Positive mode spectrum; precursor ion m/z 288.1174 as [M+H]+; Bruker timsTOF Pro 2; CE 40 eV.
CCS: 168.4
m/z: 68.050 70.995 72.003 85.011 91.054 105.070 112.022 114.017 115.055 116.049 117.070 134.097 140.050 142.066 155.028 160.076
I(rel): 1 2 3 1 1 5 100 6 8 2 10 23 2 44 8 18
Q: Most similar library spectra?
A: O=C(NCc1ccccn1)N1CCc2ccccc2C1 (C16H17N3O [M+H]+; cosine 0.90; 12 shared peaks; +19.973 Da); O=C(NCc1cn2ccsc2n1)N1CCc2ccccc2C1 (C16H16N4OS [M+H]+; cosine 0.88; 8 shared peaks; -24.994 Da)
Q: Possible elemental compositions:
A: C15H17N3OS (+3.1 ppm), C9H19F2N3O3S (-4.9 ppm), C16H18NO2P (+9.1 ppm); 30 CHNOPSFCl formulas within 10 ppm
Q: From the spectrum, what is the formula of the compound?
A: C15H17N3OS
Q: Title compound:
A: N-[(4-methyl-1,3-thiazol-2-yl)methyl]-1,2,3,4-tetrahydroisoquinoline-2-carboxamide
Q: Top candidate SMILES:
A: Cc1csc(CNC(=O)N2CCc3ccccc3C2)n1
